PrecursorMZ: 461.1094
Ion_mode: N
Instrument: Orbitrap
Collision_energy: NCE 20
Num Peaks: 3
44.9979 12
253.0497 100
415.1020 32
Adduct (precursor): [M+HCOO]-
Formula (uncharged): C21H20O9
Any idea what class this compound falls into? Phenylpropanoids and polyketides > Isoflavonoids > Isoflavonoid O-glycosides
Natural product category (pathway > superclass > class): Shikimates and Phenylpropanoids; Isoflavonoids
Identified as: Daidzin
SMILES: c1(OC2OC(CO)C(O)C(O)C2O)ccc2c(=O)c(-c3ccc(O)cc3)coc2c1
Name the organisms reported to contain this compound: Glycine max, Pueraria montana, Trifolium pratense and 26 more
